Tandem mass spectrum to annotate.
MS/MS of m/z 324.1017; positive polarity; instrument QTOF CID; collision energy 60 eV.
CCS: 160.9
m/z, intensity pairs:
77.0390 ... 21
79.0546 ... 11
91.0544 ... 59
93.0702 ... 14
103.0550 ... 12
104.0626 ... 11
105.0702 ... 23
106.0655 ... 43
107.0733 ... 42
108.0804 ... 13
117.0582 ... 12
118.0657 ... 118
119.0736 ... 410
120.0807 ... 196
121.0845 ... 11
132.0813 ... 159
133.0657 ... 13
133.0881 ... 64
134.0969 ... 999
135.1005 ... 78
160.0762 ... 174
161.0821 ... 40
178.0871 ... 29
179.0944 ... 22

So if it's [M+H]+, the molecule itself is 324.1017 - 1.0073 = 323.0944 Da.
The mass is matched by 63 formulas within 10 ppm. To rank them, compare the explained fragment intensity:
C12H11F2N7O2 +0.6 ppm, 100%
C14H17N3O4S +1.4 ppm, 100%
C9H12F3N7O3 -2.9 ppm, 100%
Fragment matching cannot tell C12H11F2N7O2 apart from C14H17N3O4S; the correct formula is C14H17N3O4S (+1.4 ppm, RDBE 8).
The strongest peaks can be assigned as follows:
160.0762 C10H10NO+, loss of C4H8N2O3S
134.0969 C9H12N+, loss of C5H6N2O4S
132.0813 C9H10N+, loss of C5H8N2O4S
119.0736 C8H9N+, loss of C6H9N2O4S
118.0657 C8H8N+, loss of C6H10N2O4S
106.0655 C7H8N+, loss of C7H10N2O4S
91.0544 C7H7+, loss of C7H11N3O4S; benzyl/tropylium
Interpreted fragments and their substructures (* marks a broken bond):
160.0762 *C(=O)CCc1cccc(N(*)C)c1
134.0969 *CCc1cccc(N(*)C)c1
132.0813 *CCc1cccc(N(*)C)c1
119.0736 *Cc1cccc(N(*)C)c1
Match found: C14H17N3O4S / CN(c1cccc(CCC(=O)O)c1)S(=O)(=O)c1ccn(C)n1
